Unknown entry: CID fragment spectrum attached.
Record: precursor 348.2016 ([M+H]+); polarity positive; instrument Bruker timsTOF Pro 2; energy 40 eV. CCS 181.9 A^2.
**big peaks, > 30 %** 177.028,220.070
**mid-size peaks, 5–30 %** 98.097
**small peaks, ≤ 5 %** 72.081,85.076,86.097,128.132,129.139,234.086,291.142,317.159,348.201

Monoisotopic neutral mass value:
347.1933
Fragmentation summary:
220.070 C8H9F3N3O+, 177.028 C6H4F3N2O+, 98.097 C6H12N+
What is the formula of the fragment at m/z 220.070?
C8H9F3N3O+
Lost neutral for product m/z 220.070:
C7H16N2
Determine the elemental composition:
C15H24F3N5O
Structural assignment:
C1N(CCNC(=O)c2cc(C(F)(F)F)nn2C)CCN(C)C1(C)C
